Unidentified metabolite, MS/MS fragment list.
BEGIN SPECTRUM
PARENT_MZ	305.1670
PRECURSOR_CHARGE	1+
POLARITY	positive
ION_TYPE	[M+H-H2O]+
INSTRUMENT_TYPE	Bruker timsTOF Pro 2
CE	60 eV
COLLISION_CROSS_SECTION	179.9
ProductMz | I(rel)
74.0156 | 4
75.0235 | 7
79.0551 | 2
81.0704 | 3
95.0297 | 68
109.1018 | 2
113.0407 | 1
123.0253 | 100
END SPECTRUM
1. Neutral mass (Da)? 322.1693
2. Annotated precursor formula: C17H22FN2O2+
3. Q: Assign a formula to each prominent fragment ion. 123.0253 C7H4FO+; 95.0297 C6H4F+; 74.0156 C6H2+
4. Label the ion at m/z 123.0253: C7H4FO+
5. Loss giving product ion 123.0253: C10H18N2O
6. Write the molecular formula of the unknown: C17H23FN2O3
7. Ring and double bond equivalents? 7
8. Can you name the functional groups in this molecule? amide; alcohol; benzene ring; aryl fluoride
9. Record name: 2-[(4-fluorophenyl)formamido]-N-[(1-hydroxycycloheptyl)methyl]acetamide
10. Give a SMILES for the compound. O=C(CNC(=O)c1ccc(F)cc1)NCC1(O)CCCCCC1
